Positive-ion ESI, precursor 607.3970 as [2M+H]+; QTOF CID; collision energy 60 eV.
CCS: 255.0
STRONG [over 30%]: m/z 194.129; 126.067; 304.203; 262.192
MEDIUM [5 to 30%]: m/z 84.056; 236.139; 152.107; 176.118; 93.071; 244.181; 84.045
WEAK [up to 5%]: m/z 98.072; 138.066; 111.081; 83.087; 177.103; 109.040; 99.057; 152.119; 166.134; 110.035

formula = C17H25N3O2
precursor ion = C34H51N6O4+
fragments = 304.203 C17H26N3O2+, 262.192 C15H24N3O+, 236.139 C12H18N3O2+, 194.129 C10H16N3O+, 176.118 C10H14N3+, 152.107 C9H14NO+, 126.067 C5H8N3O+, 93.071 C7H9+
rdbe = 7
smiles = O=C1CC(c2noc(CCC3CCC3)n2)CN1CC1CCC1
name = 4-[5-(2-cyclobutylethyl)-1,2,4-oxadiazol-3-yl]-1-(cyclobutylmethyl)pyrrolidin-2-one
